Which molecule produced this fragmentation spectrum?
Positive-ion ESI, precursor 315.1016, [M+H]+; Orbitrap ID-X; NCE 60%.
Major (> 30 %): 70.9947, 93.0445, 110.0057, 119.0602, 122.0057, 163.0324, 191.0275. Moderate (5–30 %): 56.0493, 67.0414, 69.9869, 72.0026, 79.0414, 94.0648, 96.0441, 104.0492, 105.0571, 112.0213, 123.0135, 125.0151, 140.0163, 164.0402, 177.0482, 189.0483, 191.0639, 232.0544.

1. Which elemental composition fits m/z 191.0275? C9H7N2OS+
2. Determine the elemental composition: C14H14N6OS
3. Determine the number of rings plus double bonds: 11
4. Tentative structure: Cc1nc(-n2cccc2)sc1C(=O)N1CC(n2ccnn2)C1
